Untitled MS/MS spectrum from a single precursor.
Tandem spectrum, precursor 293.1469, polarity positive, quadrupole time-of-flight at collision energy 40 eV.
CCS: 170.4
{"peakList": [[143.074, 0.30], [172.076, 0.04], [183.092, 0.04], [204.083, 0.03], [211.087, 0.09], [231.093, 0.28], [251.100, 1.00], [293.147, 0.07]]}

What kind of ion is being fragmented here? [M+H]+. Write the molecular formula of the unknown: C16H18F2N2O. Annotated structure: Cc1ccc2cc(C(=O)N(CC(F)F)C(C)C)ccc2n1.
